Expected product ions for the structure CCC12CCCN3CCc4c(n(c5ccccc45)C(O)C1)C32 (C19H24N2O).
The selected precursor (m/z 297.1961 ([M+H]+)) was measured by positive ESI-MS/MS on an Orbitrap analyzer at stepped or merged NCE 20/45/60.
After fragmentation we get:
297.197 100 C19H25N2O+
222.128 11 C16H16N+
236.143 10 C17H18N+
144.081 9 C10H10N+
207.104 7 C15H13N+
152.107 7 C9H14NO+
210.128 6 C15H16N+
279.186 5 C19H23N2+
208.112 5 C15H14N+
221.120 5 C16H15N+
206.096 4 C15H12N+
220.112 4 C16H14N+
84.081 3 C5H10N+
181.089 3 C13H11N+
209.120 3 C15H15N+
268.169 3 C18H22NO+
44.049 3 C2H6N+
194.097 2 C14H12N+
195.104 2 C14H13N+
